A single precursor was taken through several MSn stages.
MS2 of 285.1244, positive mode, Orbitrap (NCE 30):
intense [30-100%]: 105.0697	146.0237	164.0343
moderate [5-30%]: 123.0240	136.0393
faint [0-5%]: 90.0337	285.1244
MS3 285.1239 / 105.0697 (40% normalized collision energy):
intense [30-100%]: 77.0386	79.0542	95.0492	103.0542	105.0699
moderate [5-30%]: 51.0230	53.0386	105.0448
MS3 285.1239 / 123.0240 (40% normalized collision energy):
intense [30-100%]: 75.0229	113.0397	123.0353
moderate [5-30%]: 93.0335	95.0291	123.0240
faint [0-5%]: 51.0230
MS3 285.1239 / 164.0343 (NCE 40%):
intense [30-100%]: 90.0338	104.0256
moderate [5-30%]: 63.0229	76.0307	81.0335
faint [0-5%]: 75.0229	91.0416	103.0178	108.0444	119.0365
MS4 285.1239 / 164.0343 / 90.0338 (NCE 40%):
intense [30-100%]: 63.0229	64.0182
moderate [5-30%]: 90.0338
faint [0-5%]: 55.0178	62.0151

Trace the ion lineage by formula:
C16H17N2O3+, minus C8H8N2O3 gives C8H9+
C16H17N2O3+, minus C8H11N gives C8H6NO3+, minus C2H2O3 gives C6H4N+
ADDUCT: [M+H]+
FORMULA: C16H16N2O3
SMILES: O=C(NO)c1cccc(C(=O)NCCc2ccccc2)c1
